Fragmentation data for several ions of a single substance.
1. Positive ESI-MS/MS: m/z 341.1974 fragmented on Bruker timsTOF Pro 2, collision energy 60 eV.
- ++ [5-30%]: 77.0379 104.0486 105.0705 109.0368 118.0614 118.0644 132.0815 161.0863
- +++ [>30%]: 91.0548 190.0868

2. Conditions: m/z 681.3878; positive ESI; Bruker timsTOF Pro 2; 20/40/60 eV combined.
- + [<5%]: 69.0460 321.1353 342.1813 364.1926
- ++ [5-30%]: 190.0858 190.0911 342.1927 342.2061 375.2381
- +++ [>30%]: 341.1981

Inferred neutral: 340.1901 from 341.1974 as [M+H]+; 340.1903 from 681.3878 as [2M+H]+
From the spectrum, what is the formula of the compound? C19H24N4O2
Which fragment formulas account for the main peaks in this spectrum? from the [M+H]+ precursor, 190.0868 C11H12NO2+, 132.0815 C9H10N+, 118.0644 C8H8N+, 104.0486 C7H6N+, 77.0379 C6H5+
Common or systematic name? N-[2-(1H-imidazol-1-yl)cyclopentyl]-4-(morpholin-4-yl)benzamide
Structure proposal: O1CCN(c2ccc(C(=O)NC3CCCC3n3ccnc3)cc2)CC1
